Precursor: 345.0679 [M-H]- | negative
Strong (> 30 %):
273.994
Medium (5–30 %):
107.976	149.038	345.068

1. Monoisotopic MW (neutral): 346.0754
2. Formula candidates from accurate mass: C14H19ClN2O4S (-0.7 ppm), C10H17F2N2O7P (+3.0 ppm), C17H12F2N2O4 (-3.9 ppm); 57 CHNOPSFCl formulas within 5 ppm
3. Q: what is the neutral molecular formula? C14H19ClN2O4S
4. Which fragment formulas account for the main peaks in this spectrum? 273.994 C10H9ClNO4S-, 149.038 C4H9N2O2S-
5. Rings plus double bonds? 6
6. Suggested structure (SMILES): N1(S(=O)(=O)NCC(Cc2ccc(Cl)cc2)C(=O)O)CCCC1
7. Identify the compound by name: 2-[(4-chlorophenyl)methyl]-3-[(pyrrolidine-1-sulfonyl)amino]propanoic acid
8. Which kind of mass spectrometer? Orbitrap ID-X
9. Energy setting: NCE 20%
